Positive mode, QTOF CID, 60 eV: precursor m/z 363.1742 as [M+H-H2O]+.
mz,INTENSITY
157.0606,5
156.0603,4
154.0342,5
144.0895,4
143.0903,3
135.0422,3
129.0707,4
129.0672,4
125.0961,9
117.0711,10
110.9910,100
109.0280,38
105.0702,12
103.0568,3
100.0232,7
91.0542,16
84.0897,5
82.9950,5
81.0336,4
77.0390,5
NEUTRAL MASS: 380.1770
FORMULA: C19H28N2O4S
GROUPS: carboxylic acid; amide; thiophene
SMILES: CC(C)CC(C)(CC(=O)O)C(=O)N1CCCN(C(=O)c2ccsc2)CC1
NAME: 3,5-dimethyl-3-[4-(thiophene-3-carbonyl)-1,4-diazepane-1-carbonyl]hexanoic acid
